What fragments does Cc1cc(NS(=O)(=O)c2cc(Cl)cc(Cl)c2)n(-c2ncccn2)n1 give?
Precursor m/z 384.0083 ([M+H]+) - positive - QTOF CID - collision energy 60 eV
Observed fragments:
mid, 5-30%: 134.066 / 95.049 / 175.086 / 158.060 / 159.068 / 174.078 / 148.075
high, 30-100%: 135.067
Ion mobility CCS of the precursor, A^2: 184.1
